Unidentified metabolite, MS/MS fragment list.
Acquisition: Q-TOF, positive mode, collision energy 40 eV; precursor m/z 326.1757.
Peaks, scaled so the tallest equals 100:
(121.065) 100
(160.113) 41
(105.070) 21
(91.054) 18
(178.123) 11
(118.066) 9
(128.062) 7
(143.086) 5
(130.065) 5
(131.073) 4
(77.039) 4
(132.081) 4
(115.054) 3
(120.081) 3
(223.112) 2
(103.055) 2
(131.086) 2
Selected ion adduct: [M+H]+. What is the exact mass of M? 325.1678. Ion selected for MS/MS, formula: C20H24NO3+. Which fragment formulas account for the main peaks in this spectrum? 178.123 C11H16NO+, 160.113 C11H14N+, 143.086 C11H11+, 128.062 C10H8+, 121.065 C8H9O+, 118.066 C8H8N+, 105.070 C8H9+, 91.054 C7H7+. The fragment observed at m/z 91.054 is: C7H7+. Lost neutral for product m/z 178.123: C9H8O2. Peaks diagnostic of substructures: 91.054 = benzyl/tropylium, 77.039 = phenyl. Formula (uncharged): C20H23NO3. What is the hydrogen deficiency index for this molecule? 10. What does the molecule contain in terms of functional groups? amide; methoxy; benzene ring; morpholine. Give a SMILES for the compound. COc1cccc(CC(=O)N2CC(C)OC(c3ccccc3)C2)c1. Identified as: 2-(3-methoxyphenyl)-1-(2-methyl-6-phenylmorpholin-4-yl)ethan-1-one.
